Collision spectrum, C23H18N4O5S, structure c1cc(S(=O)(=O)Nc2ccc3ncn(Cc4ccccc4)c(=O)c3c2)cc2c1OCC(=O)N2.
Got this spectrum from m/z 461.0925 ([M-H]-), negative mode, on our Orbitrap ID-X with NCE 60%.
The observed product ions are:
95.0129 22
148.0392 34
159.0425 100
181.9903 22
195.0548 25
212.0006 35
222.0656 25
262.0601 24
264.0632 24
305.0659 88
341.0326 48
369.0276 48
